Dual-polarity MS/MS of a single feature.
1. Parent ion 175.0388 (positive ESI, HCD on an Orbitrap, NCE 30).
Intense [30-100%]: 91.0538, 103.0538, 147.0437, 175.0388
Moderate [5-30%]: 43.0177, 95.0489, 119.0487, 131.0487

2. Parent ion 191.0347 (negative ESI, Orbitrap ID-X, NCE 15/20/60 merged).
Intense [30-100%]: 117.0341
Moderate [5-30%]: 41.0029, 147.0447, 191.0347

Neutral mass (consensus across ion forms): 192.0421 from 175.0388 as [M+H-H2O]+; 192.0420 from 191.0347 as [M-H]-
1. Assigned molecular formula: C10H8O4
2. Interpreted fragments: from the [M+H-H2O]+ precursor, 147.0437 C9H7O2+, 131.0487 C9H7O+, 119.0487 C8H7O+, 103.0538 C8H7+, 91.0538 C7H7+
3. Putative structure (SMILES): O=C(O)c1oc2ccccc2c1CO
